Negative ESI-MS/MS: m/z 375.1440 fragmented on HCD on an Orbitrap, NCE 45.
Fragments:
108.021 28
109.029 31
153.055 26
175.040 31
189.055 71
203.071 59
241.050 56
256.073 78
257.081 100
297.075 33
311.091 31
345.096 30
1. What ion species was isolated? [M-H]-
2. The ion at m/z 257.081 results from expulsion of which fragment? C5H10O3
3. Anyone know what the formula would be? C20H24O7
4. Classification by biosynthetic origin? Shikimates and Phenylpropanoids > Lignans
5. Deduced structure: COc1cc(C2c3cc(O)c(OC)cc3CC(O)(CO)C2CO)ccc1O
6. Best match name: Cycloolivil
